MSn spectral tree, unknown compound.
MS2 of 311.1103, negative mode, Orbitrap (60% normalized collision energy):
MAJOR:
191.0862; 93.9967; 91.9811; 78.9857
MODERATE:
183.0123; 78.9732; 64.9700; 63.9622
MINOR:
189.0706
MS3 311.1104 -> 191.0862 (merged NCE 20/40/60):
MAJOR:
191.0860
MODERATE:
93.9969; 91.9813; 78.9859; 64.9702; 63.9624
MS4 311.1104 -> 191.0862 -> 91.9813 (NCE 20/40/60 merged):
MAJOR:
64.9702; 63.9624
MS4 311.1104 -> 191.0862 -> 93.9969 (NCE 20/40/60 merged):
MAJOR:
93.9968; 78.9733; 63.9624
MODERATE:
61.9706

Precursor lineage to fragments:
C11H23N2O4S2- -(C4H8O2S)-> C7H15N2O2S- -(C6H13N)-> CH2NO2S-
C11H23N2O4S2- -(C4H8O2S)-> C7H15N2O2S- -(C6H11N)-> CH4NO2S-
Q: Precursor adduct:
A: [M-H]-
Q: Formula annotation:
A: C11H24N2O4S2
Q: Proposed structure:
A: CCCCS(=O)(=O)N1CCCCC1CNS(C)(=O)=O
